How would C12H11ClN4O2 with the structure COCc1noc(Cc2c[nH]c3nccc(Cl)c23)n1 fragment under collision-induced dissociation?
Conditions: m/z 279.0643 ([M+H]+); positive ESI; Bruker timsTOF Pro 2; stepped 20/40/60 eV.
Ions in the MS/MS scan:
[279.065 9 = C12H12ClN4O2+ | 235.039 2 = C10H8ClN4O+ | 199.062 2 = C10H7N4O+ | 171.067 2 | 165.022 100 = C8H6ClN2+ | 156.056 3 | 138.011 6 | 130.053 3 = C8H6N2+ | 129.045 2 = C8H5N2+ | 102.034 8 = C7H4N+]
